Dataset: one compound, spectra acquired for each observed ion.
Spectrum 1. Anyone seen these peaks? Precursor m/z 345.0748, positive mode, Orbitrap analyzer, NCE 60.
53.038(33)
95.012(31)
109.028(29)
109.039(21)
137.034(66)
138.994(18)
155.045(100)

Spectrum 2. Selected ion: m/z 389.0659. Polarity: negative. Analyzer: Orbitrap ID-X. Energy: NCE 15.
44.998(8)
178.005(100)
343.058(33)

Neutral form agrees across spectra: 344.0675 from 345.0748 as [M+H]+; 344.0677 from 389.0659 as [M+HCOO]-.
Chemical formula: C16H13ClN4O3. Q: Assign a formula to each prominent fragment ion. from the [M+H]+ precursor, 137.034 C6H5N2O2+; 109.039 C5H5N2O+. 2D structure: Cn1nc(C(=O)NCc2cc(-c3ccc(Cl)cc3)on2)ccc1=O.
